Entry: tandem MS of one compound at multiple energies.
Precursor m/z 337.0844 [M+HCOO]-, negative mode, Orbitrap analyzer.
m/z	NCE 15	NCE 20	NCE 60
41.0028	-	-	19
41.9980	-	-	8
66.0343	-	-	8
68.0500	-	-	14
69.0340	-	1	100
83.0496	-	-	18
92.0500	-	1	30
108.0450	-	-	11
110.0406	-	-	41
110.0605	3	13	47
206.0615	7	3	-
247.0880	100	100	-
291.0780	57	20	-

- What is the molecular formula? C14H13FN2O4
- Any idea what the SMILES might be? Cc1noc(C)c1CC(=O)Nc1ccc(F)c(C(=O)O)c1
